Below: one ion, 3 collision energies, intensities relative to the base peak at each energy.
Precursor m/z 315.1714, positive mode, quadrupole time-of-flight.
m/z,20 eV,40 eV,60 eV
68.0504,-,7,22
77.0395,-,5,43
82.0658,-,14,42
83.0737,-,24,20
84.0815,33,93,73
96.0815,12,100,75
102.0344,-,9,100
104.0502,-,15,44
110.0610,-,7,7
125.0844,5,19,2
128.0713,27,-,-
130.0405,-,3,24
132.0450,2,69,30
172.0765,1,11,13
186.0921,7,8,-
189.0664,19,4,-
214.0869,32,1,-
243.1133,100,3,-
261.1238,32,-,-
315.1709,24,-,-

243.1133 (C14H15N2O2+) is most intense at low collision energy but is overtaken by 102.0344 (C7H4N+) at high collision energy.
Adduct: [M+H]+
Fragments: 261.1238 C14H17N2O3+, 243.1133 C14H15N2O2+, 214.0869 C13H12NO2+, 189.0664 C10H9N2O2+, 172.0765 C11H10NO+, 132.0450 C8H6NO+, 128.0713 C6H10NO2+, 125.0844 C7H11NO+
Formula: C18H22N2O3
Name: 2-{2-[3-(cyclopropylmethoxy)piperidin-1-yl]-2-oxoethoxy}benzonitrile
Smiles: N#Cc1ccccc1OCC(=O)N1CCCC(OCC2CC2)C1
